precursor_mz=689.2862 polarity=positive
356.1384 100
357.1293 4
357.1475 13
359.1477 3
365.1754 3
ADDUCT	[2M+Na]+
FORMULA	C17H20FN3O3
FRAGMENTS	356.1384 C17H20FN3NaO3+
INSTRUMENT	Bruker timsTOF Pro 2
COLLISION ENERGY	40 eV
CCS	249.1
